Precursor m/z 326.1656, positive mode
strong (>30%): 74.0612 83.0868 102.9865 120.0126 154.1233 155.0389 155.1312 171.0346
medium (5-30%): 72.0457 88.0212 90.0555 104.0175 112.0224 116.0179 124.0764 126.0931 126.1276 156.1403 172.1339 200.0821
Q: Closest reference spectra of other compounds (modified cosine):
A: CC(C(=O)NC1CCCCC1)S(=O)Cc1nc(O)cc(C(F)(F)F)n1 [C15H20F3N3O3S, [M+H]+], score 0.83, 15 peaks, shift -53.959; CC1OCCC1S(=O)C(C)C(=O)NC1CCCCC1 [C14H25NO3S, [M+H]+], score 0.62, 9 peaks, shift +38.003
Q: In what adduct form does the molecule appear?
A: [M+H]+
Q: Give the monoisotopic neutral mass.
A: 325.1572
Q: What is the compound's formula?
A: C14H23N5O2S
Q: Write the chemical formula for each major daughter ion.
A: 171.0346 C5H7N4OS+, 120.0126 C3H6NO2S+, 102.9865 C3H3O2S+, 83.0868 C6H11+, 74.0612 C3H8NO+
Q: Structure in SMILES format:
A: O=S(Cc1nnnn1C1CC1)C(C)C(=O)NC1CCCCC1
Q: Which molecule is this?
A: N-cyclohexyl-2-[(1-cyclopropyl-1H-1,2,3,4-tetrazol-5-yl)methanesulfinyl]propanamide
Q: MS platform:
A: Bruker timsTOF Pro 2
Q: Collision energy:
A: 40 eV
Q: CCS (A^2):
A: 251.3
